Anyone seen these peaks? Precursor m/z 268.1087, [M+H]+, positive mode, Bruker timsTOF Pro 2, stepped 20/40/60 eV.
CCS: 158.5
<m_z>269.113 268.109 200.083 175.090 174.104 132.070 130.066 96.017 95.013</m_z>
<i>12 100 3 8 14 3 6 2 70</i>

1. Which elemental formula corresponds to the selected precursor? C15H14N3O2+
2. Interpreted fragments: 174.104 C10H12N3+, 95.013 C5H3O2+
3. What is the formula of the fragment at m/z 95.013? C5H3O2+
4. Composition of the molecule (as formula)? C15H13N3O2
5. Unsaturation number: 11
6. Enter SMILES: Cc1cnn(-c2ccccc2)c1NC(=O)c1ccoc1
